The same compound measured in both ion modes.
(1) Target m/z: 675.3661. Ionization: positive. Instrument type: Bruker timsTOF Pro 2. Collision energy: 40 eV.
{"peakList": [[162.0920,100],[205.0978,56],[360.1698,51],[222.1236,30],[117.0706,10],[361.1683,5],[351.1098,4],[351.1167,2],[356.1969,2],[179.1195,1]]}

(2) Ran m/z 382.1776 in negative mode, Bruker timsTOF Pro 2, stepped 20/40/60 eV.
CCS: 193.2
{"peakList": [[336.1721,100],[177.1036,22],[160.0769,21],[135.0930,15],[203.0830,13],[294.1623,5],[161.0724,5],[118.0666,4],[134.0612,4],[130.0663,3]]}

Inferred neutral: 337.1794 from 675.3661 as [2M+H]+; 337.1794 from 382.1776 as [M+HCOO]-
Formula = C20H23N3O2
Fragments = from the [2M+H]+ precursor, 222.1236 C11H16N3O2+, 205.0978 C11H13N2O2+, 162.0920 C10H12NO+, 117.0706 C9H9+
Smiles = C1CC(NC(=O)NC(C)c2cccc(NC(C)=O)c2)c2ccccc21
